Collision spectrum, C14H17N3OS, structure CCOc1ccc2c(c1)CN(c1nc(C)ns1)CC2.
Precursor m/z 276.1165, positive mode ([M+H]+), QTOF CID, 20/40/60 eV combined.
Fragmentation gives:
| m/z | rel. int. | ion |
|---|---|---|
| 276.1169 | 100 | C14H18N3OS+ |
| 128.0285 | 25 | C4H6N3S+ |
| 121.0656 | 21 | C8H9O+ |
| 133.0610 | 16 |  |
| 103.0550 | 10 | C8H7+ |
| 149.0968 | 9 | C10H13O+ |
| 87.0015 | 8 | C2H3N2S+ |
| 175.0885 | 8 |  |
| 77.0388 | 8 | C6H5+ |
| 176.1075 | 8 | C11H14NO+ |
| 148.0765 | 7 | C9H10NO+ |
| 151.0220 | 7 |  |
CCS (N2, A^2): 167.3
